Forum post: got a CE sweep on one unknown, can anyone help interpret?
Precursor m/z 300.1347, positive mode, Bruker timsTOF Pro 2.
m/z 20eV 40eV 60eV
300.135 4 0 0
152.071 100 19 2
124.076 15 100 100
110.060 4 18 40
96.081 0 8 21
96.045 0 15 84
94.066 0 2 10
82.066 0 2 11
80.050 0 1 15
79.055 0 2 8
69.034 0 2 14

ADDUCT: [M+H]+
FRAGMENTS: 124.076 C7H10NO+; 110.060 C6H8NO+; 96.081 C6H10N+; 96.045 C5H6NO+; 82.066 C5H8N+; 80.050 C5H6N+
FORMULA: C16H17N3O3
SMILES: n1cc(C)oc1CCCc1nc(-c2ccccc2OC)no1
